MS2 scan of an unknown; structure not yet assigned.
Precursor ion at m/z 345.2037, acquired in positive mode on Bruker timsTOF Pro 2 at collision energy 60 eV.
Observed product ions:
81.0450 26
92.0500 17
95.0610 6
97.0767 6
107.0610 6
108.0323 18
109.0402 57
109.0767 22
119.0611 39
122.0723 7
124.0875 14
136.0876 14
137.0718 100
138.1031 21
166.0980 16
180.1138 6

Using [M+H]+, the arithmetic 345.2037 - 1.0073 gives 344.1964 Da for M.
Taking C17H24N6O2 from the 36 candidates at 10 ppm (+1.0 ppm error, RDBE 9).
Breaking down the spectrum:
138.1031 C7H12N3+, loss of C10H13N3O2
137.0718 C7H9N2O+, loss of C10H16N4O
119.0611 C7H7N2+, loss of C10H18N4O2
109.0767 C6H9N2+, loss of C11H16N4O2
109.0402 C5H5N2O+, loss of C12H20N4O
92.0500 C6H6N+, loss of C11H19N5O2
81.0450 C4H5N2+, loss of C13H20N4O2
What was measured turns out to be CCCc1[nH]ncc1C(=O)N1CCOC(c2ccnc(N(C)C)n2)C1, i.e. C17H24N6O2.
